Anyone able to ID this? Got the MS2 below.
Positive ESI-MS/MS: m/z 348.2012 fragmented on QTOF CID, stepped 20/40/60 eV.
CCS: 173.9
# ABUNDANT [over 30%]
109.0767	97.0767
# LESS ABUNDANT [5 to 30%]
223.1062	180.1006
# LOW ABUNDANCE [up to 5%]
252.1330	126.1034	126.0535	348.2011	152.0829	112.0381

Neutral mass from [M+H]+: 348.2012 - 1.0073 = 347.1939 Da.
Taking C15H24F3N5O from the 25 candidates at 10 ppm (+1.8 ppm error, RDBE 5).
Formulas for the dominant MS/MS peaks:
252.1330 C10H17F3N3O+, loss of C5H8N2
223.1062 C9H14F3N2O+, loss of C6H11N3
180.1006 C8H13F3N+, loss of C7H12N4O
126.1034 C6H12N3+, loss of C9H13F3N2O
97.0767 C5H9N2+, loss of C10H16F3N3O
Confirmed: Cc1c(CNC(=O)NCC2CCN(CC(F)(F)F)CC2)cnn1C (C15H24F3N5O).
Heads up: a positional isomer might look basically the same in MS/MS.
